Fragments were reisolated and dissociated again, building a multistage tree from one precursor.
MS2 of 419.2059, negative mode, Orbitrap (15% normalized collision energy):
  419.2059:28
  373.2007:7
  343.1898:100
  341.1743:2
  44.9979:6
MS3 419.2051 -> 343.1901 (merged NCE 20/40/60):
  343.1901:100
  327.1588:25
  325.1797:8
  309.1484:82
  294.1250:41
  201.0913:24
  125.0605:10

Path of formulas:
C23H31O7- -(C2H4O3)-> C21H27O4-
adduct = [M+HCOO]-
formula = C22H30O5
class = Lipids and lipid-like molecules > Steroids and steroid derivatives > Hydroxysteroids
smiles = CC1CC2C(C(O)CC3(C)C2CCC3(O)C(=O)CO)C2(C)C=CC(=O)C=C12
name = methylprednisolone
